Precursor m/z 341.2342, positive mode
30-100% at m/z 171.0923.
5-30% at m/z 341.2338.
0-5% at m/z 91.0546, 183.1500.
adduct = [M+H]+
neutral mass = 340.2263
formula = C20H28N4O
precursor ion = C20H29N4O+
fragments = 183.1500 C10H19N2O+; 171.0923 C11H11N2+; 91.0546 C7H7+
diagnostic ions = 91.0546 = benzyl/tropylium
smiles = O=C(CCNCc1cnn(Cc2ccccc2)c1)NC1CCCCC1
instrument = Bruker timsTOF Pro 2
collision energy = 20 eV
ccs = 196.8
